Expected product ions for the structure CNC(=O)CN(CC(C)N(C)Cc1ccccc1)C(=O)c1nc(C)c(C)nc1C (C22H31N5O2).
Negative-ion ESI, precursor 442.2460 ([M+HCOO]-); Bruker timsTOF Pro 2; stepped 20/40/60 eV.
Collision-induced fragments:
+++ > 30 %: 274.156 [C15H20N3O2-], 396.240 [C22H30N5O2-]
++ 5–30 %: 96.044, 112.028, 113.035 [C4H5N2O2-], 153.069 [C7H9N2O2-]
+ ≤ 5 %: 121.076 [C7H9N2-], 179.099
CCS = 210.1
